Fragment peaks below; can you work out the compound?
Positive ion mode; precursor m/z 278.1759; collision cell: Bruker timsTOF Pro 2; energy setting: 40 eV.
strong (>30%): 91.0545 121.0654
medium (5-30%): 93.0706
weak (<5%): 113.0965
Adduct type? [M+H]+. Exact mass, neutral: 277.1678. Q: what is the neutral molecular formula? C16H23NO3. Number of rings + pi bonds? 6. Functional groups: amide, methoxy, benzene ring. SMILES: CCC1OCCCC1C(=O)NCc1ccccc1OC. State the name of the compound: 2-ethyl-N-[(2-methoxyphenyl)methyl]oxane-3-carboxamide.
